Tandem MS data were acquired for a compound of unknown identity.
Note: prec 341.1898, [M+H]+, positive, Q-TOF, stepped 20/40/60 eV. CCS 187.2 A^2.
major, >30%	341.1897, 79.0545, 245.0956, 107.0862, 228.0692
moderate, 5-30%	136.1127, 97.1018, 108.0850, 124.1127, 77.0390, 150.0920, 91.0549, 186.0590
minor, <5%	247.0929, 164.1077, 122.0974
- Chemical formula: C17H28N2O3S
- In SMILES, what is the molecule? CC1CCC(NS(=O)(=O)CC(=O)NC2C3C4CCC(C4)C23)CC1
